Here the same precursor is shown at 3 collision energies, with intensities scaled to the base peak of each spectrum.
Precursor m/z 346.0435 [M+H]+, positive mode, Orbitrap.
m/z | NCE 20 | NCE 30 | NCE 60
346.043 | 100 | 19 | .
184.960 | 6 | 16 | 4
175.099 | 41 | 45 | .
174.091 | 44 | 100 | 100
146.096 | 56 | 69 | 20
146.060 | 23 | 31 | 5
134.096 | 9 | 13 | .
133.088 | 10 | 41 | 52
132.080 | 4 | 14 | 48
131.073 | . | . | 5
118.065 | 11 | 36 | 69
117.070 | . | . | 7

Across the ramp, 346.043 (C17H17BrNO2+) is the base peak at the low end and 174.091 (C11H12NO+) at the high end.
{"fragments": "184.960 C7H6BrO+, 175.099 C11H13NO+, 174.091 C11H12NO+, 146.096 C10H12N+, 146.060 C9H8NO+, 134.096 C9H12N+, 133.088 C9H11N+, 132.080 C9H10N+", "formula": "C17H16BrNO2", "smiles": "O=C(COc1ccc(Br)cc1)N1CCCc2ccccc21", "name": "1-[(4-bromophenoxy)acetyl]-1,2,3,4-tetrahydroquinoline"}
